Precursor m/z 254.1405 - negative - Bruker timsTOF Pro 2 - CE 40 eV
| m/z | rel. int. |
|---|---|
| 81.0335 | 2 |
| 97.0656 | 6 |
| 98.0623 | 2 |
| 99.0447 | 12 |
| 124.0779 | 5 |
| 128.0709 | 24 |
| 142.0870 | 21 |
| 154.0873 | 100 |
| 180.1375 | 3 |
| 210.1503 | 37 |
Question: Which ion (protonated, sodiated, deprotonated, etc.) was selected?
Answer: [M-H]-
Question: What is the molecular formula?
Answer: C13H21NO4
Question: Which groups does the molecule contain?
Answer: carboxylic acid, amide, piperidine
Question: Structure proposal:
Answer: C1CC(C)N(C(=O)C2CCCOC2)CC1C(=O)O
